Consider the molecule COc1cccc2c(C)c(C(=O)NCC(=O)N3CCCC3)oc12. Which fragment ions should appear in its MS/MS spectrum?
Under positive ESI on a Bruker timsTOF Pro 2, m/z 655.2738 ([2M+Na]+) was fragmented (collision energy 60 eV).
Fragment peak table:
240.064, 12 "C12H11NNaO3+"
268.057, 4 "C13H11NNaO4+"
339.132, 100 "C17H20N2NaO4+"
Collision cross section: 249.4
